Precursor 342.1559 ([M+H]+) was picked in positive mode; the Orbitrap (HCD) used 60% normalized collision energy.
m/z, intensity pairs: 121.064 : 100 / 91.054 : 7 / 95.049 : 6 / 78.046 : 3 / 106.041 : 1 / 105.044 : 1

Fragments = 121.064 C8H9O+, 95.049 C6H7O+, 91.054 C7H7+
Formula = C17H19N5O3
Groups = amide, methoxy, benzene ring
Smiles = Cc1c(C(=O)NCc2cc(C)on2)nnn1Cc1ccc(OC)cc1
